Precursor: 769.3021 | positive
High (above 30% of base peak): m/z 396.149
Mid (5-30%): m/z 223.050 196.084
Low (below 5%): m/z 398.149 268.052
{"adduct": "[2M+Na]+", "formula": "C18H23N5O2S", "precursor_ion": "C36H46N10NaO4S2+", "smiles": "CC(=O)N1CCN(C(=O)CSc2nnc(C)n2-c2ccc(C)cc2)CC1", "instrument": "Bruker timsTOF Pro 2", "collision_energy": "60 eV", "ccs": "274.1"}
